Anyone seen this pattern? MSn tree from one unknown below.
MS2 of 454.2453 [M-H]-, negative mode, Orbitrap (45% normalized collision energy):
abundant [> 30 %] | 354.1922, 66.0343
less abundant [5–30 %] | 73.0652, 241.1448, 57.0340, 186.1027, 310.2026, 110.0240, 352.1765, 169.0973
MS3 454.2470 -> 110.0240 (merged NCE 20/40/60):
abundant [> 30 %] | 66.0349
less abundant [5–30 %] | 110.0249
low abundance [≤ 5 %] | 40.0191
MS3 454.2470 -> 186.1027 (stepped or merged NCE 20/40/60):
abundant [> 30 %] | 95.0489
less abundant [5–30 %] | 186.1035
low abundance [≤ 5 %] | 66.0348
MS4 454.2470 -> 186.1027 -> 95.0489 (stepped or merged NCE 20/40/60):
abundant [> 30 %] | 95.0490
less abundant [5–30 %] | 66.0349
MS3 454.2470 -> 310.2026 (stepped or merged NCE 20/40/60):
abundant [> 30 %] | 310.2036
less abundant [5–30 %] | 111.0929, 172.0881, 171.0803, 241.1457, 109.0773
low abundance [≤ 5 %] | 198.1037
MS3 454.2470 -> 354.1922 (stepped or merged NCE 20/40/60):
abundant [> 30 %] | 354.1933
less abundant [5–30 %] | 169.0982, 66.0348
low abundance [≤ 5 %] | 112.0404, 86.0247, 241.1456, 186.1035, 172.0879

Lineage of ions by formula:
C24H32N5O4- -(C19H28N4O2)-> C5H4NO2-
C24H32N5O4- -(C13H20N2O4)-> C11H12N3- -(C7H7)-> C4H5N3-
C24H32N5O4- -(C5H8O2)-> C19H24N5O2-
FORMULA	C24H33N5O4
SMILES	Cc1cc(N2CCN(C3CC(C(=O)O)N(C(=O)OC(C)(C)C)C3)CC2)n(-c2ccccc2)n1
